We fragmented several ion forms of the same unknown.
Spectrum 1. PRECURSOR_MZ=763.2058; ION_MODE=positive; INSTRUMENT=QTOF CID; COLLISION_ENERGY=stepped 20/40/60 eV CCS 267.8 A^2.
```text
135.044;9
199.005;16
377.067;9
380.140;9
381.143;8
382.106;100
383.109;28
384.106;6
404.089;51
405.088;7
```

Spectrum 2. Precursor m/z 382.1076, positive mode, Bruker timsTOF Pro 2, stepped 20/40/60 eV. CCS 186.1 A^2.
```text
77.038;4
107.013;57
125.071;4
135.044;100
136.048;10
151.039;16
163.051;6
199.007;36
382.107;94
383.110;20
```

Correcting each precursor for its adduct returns 381.0993 from 763.2058 as [2M+H]+, 381.1003 from 382.1076 as [M+H]+.
formula	C16H19N3O6S
fragments	from the [M+H]+ precursor, 199.007 C8H7O4S+; 163.051 C8H7N2O2+; 135.044 C8H7O2+; 125.071 C6H9N2O+; 107.013 C6H3O2+
smiles	o1c(CC)nnc1C1CN(S(=O)(=O)c2ccc3c(c2)OCCO3)CCO1
name	4-(2,3-dihydro-1,4-benzodioxine-6-sulfonyl)-2-(5-ethyl-1,3,4-oxadiazol-2-yl)morpholine
